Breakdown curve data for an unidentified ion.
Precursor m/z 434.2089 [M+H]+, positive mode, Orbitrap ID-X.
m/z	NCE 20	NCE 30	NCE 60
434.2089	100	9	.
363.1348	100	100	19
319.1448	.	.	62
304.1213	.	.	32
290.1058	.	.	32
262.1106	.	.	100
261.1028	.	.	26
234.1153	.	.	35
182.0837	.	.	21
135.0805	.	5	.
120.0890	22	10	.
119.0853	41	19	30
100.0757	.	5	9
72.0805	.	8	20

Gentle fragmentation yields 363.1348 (C21H19N2O4+) as the main ion, while stronger fragmentation makes 262.1106 (C17H14N2O+) the main ion.
Q: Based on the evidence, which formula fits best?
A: C25H27N3O4
Q: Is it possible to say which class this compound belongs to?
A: Alkaloids and derivatives / Camptothecins
Q: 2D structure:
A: CCC1(O)C(=O)OCc2c1cc1n(c2=O)Cc2c-1nc1ccccc1c2CCNC(C)C
Q: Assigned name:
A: Belotecan
